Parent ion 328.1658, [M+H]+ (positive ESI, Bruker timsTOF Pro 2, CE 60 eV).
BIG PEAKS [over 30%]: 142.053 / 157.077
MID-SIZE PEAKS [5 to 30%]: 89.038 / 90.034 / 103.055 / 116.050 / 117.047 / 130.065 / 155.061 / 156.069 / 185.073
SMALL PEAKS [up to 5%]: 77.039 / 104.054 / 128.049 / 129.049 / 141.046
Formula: C18H21N3O3
Precursor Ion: C18H22N3O3+
Fragments: 185.073 C11H9N2O+; 157.077 C10H9N2+; 142.053 C9H6N2+
Rdbe: 10
Smiles: COC(=O)C1CCN(C(=O)c2ccc3nc(C)c(C)nc3c2)CC1
Name: methyl 1-(2,3-dimethylquinoxaline-6-carbonyl)piperidine-4-carboxylate
